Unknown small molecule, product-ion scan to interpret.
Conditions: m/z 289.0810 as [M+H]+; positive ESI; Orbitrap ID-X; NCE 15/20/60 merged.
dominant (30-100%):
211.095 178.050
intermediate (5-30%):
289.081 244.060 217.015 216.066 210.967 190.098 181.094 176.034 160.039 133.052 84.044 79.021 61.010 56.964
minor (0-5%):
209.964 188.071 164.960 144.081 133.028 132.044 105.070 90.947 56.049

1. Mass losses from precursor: CH3NO (formamide (or NH3 + CO)) to 244.060
2. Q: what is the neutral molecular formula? C14H12N2O5
3. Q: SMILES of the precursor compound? O=C1CCC(N2Cc3ccc(C(=O)O)cc3C2=O)C(=O)N1
